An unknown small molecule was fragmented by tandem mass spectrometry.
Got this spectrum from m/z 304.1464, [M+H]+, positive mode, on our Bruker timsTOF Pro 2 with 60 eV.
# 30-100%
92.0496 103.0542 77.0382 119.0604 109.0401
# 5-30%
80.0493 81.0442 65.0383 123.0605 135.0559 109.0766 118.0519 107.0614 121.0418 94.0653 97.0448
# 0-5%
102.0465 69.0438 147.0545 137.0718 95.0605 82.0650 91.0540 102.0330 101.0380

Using [M+H]+, the arithmetic 304.1464 - 1.0073 gives 303.1391 Da for M.
27 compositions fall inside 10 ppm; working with C16H18FN3O2 (+2.7 ppm; RDBE 9).
Interpretation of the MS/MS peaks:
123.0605 C8H8F+, loss of C8H11N3O2
119.0604 C7H7N2+, loss of C9H12FNO2
118.0519 C7H6N2+, loss of C9H13FNO2
109.0766 C6H9N2+, loss of C10H10FNO2
109.0401 C5H5N2O+, loss of C11H14FNO
103.0542 C8H7+, loss of C8H12FN3O2
92.0496 C6H6N+, loss of C10H13FN2O2
81.0442 C4H5N2+, loss of C12H14FNO2
77.0382 C6H5+, loss of C10H14FN3O2; phenyl
Identified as O=C(NCCc1cccc(F)c1)c1c[nH]nc1C1CCOC1 (molecular formula C16H18FN3O2).
